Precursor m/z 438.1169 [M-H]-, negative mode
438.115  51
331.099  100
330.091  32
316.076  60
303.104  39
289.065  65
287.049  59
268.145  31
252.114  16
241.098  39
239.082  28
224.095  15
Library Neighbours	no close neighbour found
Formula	C19H25N3O5S2
Precursor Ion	C19H24N3O5S2-
Fragments	316.076 C15H14N3O3S-; 289.065 C14H13N2O3S-; 287.049 C14H11N2O3S-
Smiles	CCCS(=O)(=O)Nc1cccc(NC(=O)c2ccc(S(=O)(=O)NCC)cc2)c1C
Instrument	Bruker timsTOF Pro 2
Collision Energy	40 eV
Ccs	190.9
